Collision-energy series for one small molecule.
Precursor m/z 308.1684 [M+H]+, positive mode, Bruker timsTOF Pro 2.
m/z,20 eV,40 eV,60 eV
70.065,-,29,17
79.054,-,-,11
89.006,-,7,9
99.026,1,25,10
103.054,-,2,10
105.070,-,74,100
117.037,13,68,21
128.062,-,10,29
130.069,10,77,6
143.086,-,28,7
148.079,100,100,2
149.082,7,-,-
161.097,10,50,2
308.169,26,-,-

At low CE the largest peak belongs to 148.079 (C6H14NOS+); by high CE, 105.070 (C8H9+) is largest.
- Annotate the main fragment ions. 161.097 C11H13O+, 148.079 C6H14NOS+, 143.086 C11H11+, 130.069 C6H12NS+, 128.062 C10H8+, 117.037 C5H9OS+, 105.070 C8H9+, 103.054 C8H7+
- Formula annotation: C17H25NO2S
- Structure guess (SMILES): Cc1ccc(CCCC(=O)N(C)C2CCS(=O)CC2)cc1
- Name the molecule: N-methyl-4-(4-methylphenyl)-N-(1-oxo-1lambda4-thian-4-yl)butanamide
